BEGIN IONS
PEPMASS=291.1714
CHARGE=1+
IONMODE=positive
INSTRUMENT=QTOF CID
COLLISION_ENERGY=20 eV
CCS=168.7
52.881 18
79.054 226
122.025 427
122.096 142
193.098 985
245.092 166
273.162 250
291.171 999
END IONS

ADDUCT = [M+H]+
FORMULA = C16H22N2O3
PRECURSOR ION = C16H23N2O3+
NEUTRAL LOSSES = H2O (water) to 273.162
SMILES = CC1(C)CN(C(=O)c2cc[nH]c(=O)c2)CC2(CCCC2)O1
